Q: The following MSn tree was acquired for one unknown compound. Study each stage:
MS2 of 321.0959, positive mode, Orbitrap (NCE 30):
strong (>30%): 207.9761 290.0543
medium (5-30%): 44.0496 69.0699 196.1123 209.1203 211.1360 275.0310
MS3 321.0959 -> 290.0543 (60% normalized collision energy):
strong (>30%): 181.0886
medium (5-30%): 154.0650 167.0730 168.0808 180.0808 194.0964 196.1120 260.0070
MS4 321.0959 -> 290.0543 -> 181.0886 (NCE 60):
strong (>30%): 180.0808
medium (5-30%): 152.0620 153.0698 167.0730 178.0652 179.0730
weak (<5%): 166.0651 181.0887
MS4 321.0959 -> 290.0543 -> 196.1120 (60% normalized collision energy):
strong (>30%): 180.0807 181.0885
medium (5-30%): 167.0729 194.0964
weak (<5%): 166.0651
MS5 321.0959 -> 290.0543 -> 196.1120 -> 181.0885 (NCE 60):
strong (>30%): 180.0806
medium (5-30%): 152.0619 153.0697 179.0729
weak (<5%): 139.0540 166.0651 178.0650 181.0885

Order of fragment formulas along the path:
C16H22BrN2+ -(CH5N)-> C15H17BrN+ -(C2H6Br)-> C13H11N+
C16H22BrN2+ -(CH5N)-> C15H17BrN+ -(CH3Br)-> C14H14N+ -(CH3)-> C13H11N+
PRECURSOR_TYPE: [M+H]+
MolecularFormula: C16H21BrN2
Chemical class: Organoheterocyclic compounds > Indoles and derivatives > Tryptamines and derivatives
Structure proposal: C=CC(C)(C)c1[nH]c2cc(Br)ccc2c1CCNC
What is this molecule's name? desformylflustrabromine
